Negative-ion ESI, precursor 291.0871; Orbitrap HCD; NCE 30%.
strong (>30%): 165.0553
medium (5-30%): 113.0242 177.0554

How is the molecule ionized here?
[M-H]-
What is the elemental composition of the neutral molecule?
C15H16O6
Which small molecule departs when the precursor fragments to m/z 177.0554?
C5H6O3
Anyone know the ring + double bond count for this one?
8
Based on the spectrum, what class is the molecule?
Carbonyl compounds
Predicted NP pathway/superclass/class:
Polyketides / Phloroglucinols / Dimeric phloroglucinols
Functional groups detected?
lactone, ketone, phenol, benzene ring
SMILES:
CC(=O)c1cc(C)c(O)c(CC2=C(O)C(C)OC2=O)c1O
Identify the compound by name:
Peniphenone D
